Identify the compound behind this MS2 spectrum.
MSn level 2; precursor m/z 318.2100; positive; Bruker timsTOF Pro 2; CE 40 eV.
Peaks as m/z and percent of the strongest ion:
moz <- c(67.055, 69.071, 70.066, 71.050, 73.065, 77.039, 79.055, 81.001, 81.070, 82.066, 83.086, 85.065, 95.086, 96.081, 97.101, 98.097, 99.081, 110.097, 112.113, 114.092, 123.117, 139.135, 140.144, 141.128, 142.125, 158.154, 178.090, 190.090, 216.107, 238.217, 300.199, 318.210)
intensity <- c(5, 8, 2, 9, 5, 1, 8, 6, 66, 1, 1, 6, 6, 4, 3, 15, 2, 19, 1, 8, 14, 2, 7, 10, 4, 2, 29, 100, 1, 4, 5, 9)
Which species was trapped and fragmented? [M+H]+. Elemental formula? C16H31NO3S. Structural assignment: CC(C)C1OCCCC1CNC1CCCCC1S(C)(=O)=O.
